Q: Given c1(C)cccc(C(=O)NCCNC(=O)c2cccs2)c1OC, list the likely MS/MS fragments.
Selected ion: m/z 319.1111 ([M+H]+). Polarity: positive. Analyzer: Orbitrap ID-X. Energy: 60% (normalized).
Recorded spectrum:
major at m/z 91.0538 [C7H7+] 149.0592 [C9H9O2+].
moderate at m/z 93.0694 [C7H9+].
minor at m/z 106.0408 [C7H6O+] 109.0643 [C7H9O+] 110.9894 [C5H3OS+] 119.0487 [C8H7O+] 119.0598 121.0643 [C8H9O+] 134.0358 [C8H6O2+] 152.0464.
